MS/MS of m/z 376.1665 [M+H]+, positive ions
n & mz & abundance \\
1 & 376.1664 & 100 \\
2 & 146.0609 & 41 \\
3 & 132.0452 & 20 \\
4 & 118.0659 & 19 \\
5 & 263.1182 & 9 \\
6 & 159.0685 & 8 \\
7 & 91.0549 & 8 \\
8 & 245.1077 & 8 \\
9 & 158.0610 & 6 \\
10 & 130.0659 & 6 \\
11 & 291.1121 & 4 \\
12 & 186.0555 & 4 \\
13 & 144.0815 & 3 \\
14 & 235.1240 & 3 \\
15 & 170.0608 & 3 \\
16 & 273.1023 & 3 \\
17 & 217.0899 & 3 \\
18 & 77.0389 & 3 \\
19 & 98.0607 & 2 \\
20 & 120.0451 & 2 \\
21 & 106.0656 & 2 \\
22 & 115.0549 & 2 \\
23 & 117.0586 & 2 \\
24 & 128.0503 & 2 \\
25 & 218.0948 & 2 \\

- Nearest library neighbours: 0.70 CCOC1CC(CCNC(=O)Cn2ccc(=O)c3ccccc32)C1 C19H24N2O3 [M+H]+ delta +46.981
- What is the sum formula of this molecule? C22H21N3O3
- Assigned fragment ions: 263.1182 C17H15N2O+, 159.0685 C10H9NO+, 146.0609 C9H8NO+, 132.0452 C8H6NO+, 118.0659 C8H8N+
- Any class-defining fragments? 91.0549 = benzyl/tropylium
- Report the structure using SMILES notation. O=C(Cn1ccc(=O)c2ccccc21)Nc1cccc(CN2CCCC2=O)c1
- Instrument: Bruker timsTOF Pro 2
- CE: 20/40/60 eV combined
- Collision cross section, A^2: 179.5
